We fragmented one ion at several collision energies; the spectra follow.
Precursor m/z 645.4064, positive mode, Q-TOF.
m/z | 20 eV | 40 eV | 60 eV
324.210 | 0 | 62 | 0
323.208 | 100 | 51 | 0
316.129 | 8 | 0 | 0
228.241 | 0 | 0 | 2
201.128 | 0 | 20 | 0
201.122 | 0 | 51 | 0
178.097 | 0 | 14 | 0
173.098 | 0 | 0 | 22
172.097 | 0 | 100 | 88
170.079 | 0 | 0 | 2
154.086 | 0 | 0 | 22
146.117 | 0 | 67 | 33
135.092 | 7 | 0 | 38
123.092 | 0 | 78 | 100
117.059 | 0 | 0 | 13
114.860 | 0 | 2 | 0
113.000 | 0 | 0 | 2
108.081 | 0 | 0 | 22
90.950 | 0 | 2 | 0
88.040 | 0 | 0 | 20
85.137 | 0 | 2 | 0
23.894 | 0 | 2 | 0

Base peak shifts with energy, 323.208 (C16H27N4O3+) first, then 123.092 (C7H11N2+) at the top of the ramp.
Question: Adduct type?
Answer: [2M+H]+
Question: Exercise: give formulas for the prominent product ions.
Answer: 323.208 C16H27N4O3+; 178.097 C9H12N3O+; 172.097 C8H14NO3+; 154.086 C8H12NO2+; 146.117 C7H16NO2+; 135.092 C8H11N2+; 123.092 C7H11N2+; 117.059 C8H7N+
Question: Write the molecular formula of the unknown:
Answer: C16H26N4O3
Question: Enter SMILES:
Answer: COC1CN(C(=O)NCc2c(C3CC3)cnn2C)C(C)(CO)C1
